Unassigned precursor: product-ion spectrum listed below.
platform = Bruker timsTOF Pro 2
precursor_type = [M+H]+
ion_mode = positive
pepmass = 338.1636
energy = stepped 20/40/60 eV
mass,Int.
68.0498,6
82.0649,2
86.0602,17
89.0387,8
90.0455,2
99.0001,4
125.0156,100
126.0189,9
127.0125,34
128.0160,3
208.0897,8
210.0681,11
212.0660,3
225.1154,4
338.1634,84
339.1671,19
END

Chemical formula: C17H24ClN3O2
Substructure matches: amide, alcohol, secondary amine, tertiary amine, benzene ring, piperidine, pyrrolidine
What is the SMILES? O=C(NC1CCN(Cc2ccc(Cl)cc2)CC1)C1CC(O)CN1
